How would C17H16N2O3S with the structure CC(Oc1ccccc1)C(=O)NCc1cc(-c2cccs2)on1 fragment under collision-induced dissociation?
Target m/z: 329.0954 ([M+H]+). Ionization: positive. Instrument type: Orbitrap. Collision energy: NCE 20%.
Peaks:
+++ over 30% | 207.0588 [C10H11N2OS+]; 121.0646 [C8H9O+]
++ 5 to 30% | 181.0430 [C8H9N2OS+]; 56.0493 [C3H6N+]; 329.0954 [C17H17N2O3S+]
+ up to 5% | 111.0260; 150.0912 [C9H12NO+]; 311.0851 [C17H15N2O2S+]; 110.9898; 178.0863 [C10H12NO2+]
